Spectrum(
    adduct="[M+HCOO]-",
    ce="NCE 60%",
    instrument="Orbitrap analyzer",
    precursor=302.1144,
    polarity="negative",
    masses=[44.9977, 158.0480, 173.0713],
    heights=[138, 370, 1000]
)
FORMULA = C14H15N3O2
FRAGMENTS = 173.0713 C10H9N2O-; 158.0480 C9H6N2O-
RDBE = 9
GROUPS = urea; benzene ring; pyridine
SMILES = Cn1c(=O)ccc2ccc(NC(=O)NC3CC3)cc21
